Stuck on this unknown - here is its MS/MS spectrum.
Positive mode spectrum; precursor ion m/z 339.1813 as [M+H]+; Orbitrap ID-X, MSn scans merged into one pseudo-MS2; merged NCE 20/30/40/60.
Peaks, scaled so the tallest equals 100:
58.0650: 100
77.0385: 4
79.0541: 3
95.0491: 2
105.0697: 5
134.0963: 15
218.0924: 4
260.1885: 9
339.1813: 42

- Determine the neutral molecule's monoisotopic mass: 338.1743
- Parent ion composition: C19H23N4O2+
- Peak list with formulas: 218.0924 C11H12N3O2+; 105.0697 C8H9+; 79.0541 C6H7+; 77.0385 C6H5+; 58.0650 C3H8N+
- Formula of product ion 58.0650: C3H8N+
- What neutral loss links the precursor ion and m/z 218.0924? C8H11N
- Do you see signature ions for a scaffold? 77.0385 = phenyl; 58.0650 = dimethyliminium
- Suggest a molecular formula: C19H22N4O2
- Compute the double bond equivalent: 11
- Identify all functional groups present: tertiary amine; urea; benzene ring
- Write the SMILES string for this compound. CN(C)Cc1noc2ccc(NC(=O)NCCc3ccccc3)cc12
